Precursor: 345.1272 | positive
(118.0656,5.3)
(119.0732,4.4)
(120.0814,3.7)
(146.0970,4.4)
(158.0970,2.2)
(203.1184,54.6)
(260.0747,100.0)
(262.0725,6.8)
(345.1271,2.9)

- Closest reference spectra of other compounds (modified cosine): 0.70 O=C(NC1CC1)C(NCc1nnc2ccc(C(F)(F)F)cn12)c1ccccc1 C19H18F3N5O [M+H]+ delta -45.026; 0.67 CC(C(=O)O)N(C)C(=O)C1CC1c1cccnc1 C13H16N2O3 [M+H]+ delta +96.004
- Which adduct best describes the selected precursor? [M+H]+
- what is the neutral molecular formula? C18H20N2O3S
- Product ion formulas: 260.0747 C14H14NO2S+, 203.1184 C12H15N2O+, 120.0814 C8H10N+, 119.0732 C8H9N+, 118.0656 C8H8N+
- Product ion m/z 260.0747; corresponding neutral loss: C4H7NO
- Index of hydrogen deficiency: 10
- Annotation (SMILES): O=C(CNc1cccc(CS(=O)(=O)c2ccccc2)c1)NC1CC1
- Instrument: Bruker timsTOF Pro 2
- Which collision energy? 20 eV
- CCS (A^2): 180.8
